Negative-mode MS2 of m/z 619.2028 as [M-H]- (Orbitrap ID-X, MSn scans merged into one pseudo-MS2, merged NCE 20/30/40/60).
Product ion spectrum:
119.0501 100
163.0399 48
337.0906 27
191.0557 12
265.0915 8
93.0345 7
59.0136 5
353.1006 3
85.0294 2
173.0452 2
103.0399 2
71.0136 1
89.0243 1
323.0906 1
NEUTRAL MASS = 620.2105
FORMULA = C30H36O14
RDBE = 13
CLASS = 2-arylbenzofuran flavonoids
SMILES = COc1cc(C2Oc3c(OC)cc(C=CC(=O)OCC4OC(OC(C)(C)C(=O)O)C(O)C(O)C4O)cc3C2CO)ccc1O
